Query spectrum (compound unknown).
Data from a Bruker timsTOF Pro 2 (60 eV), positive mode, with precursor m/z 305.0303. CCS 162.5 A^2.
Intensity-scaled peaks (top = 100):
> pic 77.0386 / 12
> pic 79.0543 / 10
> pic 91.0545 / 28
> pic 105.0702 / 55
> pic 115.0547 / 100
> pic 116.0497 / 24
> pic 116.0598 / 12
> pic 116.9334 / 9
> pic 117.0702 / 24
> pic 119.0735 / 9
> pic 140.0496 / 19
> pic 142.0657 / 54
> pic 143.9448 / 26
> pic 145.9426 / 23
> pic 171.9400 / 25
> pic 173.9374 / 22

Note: [M+H]+ assumed; M = 305.0303 - 1.0073 = 304.0230 Da.
The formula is C14H13BrN2O (+6.2 ppm, RDBE 9).
Assigned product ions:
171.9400 C5H3BrNO+, loss of C9H11N
143.9448 C4H3BrN+, loss of C10H11NO
142.0657 C10H8N+, loss of C4H6BrNO
140.0496 C10H6N+, loss of C4H8BrNO
117.0702 C9H9+, loss of C5H5BrN2O
116.0497 C8H6N+, loss of C6H8BrNO
115.0547 C9H7+, loss of C5H7BrN2O
105.0702 C8H9+, loss of C6H5BrN2O
91.0545 C7H7+, loss of C7H7BrN2O; benzyl/tropylium
The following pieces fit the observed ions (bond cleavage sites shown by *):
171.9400 *C(=O)c1cc(Br)c[nH]1
143.9448 *c1cc(Br)c[nH]1
117.0702 *CCc1ccccc1C*
115.0547 *CCc1ccccc1C*
Our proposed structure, O=C(c1cc(Br)c[nH]1)N1CCc2ccccc2C1, matches the formula C14H13BrN2O.
